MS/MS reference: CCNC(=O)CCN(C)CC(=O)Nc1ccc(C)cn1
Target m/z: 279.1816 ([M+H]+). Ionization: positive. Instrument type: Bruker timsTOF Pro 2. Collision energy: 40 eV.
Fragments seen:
m/z 149.0716; I 100
m/z 121.0771; I 74
m/z 100.0768; I 29
m/z 135.0563; I 10
m/z 143.1187; I 8
m/z 92.0506; I 8
m/z 109.0767; I 2
